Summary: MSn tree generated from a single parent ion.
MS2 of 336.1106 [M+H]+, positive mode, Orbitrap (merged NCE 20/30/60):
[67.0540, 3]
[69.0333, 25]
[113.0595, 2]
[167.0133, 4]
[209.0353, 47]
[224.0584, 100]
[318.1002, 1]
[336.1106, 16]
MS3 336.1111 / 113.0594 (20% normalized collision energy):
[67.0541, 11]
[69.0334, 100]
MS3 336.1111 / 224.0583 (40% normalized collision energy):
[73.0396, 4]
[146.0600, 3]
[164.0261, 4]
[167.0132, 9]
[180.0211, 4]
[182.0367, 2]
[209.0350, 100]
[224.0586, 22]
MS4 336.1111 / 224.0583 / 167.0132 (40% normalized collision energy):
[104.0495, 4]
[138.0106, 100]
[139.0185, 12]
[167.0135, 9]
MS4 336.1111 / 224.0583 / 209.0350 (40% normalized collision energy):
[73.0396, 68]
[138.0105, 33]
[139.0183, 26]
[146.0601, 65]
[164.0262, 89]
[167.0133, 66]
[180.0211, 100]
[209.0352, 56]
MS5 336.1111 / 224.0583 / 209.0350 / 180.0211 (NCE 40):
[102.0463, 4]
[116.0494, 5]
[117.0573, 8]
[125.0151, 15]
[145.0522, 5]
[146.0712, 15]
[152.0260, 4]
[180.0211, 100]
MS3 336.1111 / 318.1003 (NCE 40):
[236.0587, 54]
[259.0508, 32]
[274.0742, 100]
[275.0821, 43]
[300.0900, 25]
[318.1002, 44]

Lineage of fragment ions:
C16H19ClN3O3+, minus C10H10ClN3O gives C6H9O2+
C16H19ClN3O3+, minus C6H8O2 gives C10H11ClN3O+, minus CH3 gives C9H8ClN3O+, minus HN2 gives C9H7ClNO+
C16H19ClN3O3+, minus H2O gives C16H17ClN3O2+
FORMULA	C16H18ClN3O3
SMILES	COc1ccc(Cl)cc1-c1cc(NC(=O)CC2CCOC2)n[nH]1
